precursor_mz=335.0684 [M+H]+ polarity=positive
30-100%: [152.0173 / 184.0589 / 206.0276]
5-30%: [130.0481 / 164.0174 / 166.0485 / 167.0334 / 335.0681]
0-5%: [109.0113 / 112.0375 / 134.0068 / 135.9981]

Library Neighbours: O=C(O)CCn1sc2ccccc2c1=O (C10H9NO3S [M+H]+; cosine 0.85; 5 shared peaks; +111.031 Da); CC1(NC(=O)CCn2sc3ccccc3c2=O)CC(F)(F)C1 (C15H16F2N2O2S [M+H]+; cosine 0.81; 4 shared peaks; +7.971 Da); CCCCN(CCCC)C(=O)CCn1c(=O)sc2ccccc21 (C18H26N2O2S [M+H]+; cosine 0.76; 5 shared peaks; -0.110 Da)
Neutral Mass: 334.0599
Formula: C13H13F3N2O3S
Fragments: 166.0485 C6H7F3NO+, 130.0481 C3H7F3NO+
Rdbe: 7
Smiles: O=C(CCn1sc2ccccc2c1=O)NCC(O)C(F)(F)F
Instrument: Bruker timsTOF Pro 2
Collision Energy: stepped 20/40/60 eV
